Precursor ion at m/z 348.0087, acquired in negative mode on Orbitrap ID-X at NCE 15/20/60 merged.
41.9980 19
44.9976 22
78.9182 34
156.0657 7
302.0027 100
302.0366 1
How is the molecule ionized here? [M+HCOO]-. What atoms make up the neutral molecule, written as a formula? C11H14BrNO4. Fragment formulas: 302.0027 C11H13BrNO4-; 78.9182 Br-; 41.9980 CNO-. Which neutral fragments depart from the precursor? CH2O2 (formic acid from the adduct) to 302.0027. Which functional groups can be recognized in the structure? amide; alcohol; furan; aryl bromide. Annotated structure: O=C(NCC1(O)CCOCC1)c1ccc(Br)o1.
